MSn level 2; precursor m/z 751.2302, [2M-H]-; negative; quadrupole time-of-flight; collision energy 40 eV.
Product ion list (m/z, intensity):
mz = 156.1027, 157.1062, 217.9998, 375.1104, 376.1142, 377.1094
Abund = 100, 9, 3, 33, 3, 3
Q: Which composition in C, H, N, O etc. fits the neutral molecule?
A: C19H21ClN2O4
Q: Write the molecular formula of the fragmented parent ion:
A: C38H41Cl2N4O8-
Q: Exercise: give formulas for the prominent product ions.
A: 156.1027 C8H14NO2-
Q: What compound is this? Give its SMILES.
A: O=C(O)CCC1CCCCN1C(=O)Cc1coc(-c2ccc(Cl)cc2)n1
